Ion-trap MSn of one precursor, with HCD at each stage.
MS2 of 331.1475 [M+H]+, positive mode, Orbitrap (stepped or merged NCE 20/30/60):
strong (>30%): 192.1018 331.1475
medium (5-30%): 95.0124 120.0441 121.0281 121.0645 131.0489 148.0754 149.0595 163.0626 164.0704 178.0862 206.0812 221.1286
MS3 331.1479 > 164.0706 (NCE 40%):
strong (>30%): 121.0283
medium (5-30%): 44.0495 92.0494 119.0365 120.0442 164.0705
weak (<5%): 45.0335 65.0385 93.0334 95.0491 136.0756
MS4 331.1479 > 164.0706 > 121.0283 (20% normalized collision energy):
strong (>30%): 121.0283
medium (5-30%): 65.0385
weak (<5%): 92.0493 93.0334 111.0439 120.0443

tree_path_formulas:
C18H23N2O2S+ -(C9H13NS)-> C9H10NO2+ -(C2H5N)-> C7H5O2+
Empirical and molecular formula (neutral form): C18H22N2O2S. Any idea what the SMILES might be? CCOc1ccccc1C(=O)NCCN1CCc2sccc2C1.
